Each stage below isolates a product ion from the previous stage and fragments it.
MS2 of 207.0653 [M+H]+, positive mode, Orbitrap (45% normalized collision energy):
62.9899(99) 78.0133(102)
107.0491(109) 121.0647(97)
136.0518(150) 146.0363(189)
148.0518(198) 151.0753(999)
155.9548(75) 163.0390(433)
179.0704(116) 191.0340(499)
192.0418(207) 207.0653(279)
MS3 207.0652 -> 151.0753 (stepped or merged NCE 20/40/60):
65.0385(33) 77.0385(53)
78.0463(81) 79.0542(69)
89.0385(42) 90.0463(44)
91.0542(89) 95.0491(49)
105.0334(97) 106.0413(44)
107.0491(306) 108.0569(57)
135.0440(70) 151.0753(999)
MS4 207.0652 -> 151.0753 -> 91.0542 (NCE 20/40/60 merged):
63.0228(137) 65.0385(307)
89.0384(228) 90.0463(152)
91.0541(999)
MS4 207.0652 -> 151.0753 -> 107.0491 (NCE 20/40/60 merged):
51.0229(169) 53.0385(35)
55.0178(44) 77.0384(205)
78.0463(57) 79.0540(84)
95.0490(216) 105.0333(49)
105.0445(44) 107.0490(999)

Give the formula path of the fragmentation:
C11H11O4+ -(C2O2)-> C9H11O2+ -(C2H4O2)-> C7H7+
C11H11O4+ -(C2O2)-> C9H11O2+ -(C2H4O)-> C7H7O+
Q: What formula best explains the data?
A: C11H10O4
Q: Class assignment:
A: Coumarins and derivatives
Q: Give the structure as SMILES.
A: O(C)c1cc2oc(=O)ccc2cc1OC
Q: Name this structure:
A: Scoparone
Q: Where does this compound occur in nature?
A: Artemisia capillaris, Artemisia scoparia, Zanthoxylum nitidum, Citrus reticulata and 72 more
